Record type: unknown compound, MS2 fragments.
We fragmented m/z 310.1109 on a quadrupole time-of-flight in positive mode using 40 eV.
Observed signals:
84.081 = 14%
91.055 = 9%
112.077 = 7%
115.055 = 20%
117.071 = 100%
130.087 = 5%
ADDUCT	[M+H]+
FORMULA	C15H19NO4S
GROUPS	carboxylic acid; sulfonamide; benzene ring; piperidine
SMILES	O=C(O)C1CCCN(S(=O)(=O)C2Cc3ccccc3C2)C1
